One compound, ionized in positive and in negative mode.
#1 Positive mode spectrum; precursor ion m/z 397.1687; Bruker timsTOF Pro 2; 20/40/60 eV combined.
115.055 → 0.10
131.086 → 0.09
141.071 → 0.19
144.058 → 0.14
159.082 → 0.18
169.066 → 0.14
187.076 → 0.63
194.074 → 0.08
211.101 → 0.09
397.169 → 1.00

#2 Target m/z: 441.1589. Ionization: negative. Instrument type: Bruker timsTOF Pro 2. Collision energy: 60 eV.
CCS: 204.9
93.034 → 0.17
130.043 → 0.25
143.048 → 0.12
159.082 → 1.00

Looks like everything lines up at 396.1614 from 397.1687 as [M+H]+, 396.1607 from 441.1589 as [M+HCOO]- neutral.
1. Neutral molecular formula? C23H25ClN2O2
2. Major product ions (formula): from the [M+H]+ precursor, 187.076 C12H11O2+; 169.066 C12H9O+; 159.082 C11H11O+; 141.071 C11H9+; 115.055 C9H7+
3. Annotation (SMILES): O=C(NCC1CCN(c2ccccc2Cl)C1)C1CC12CCOc1ccccc12
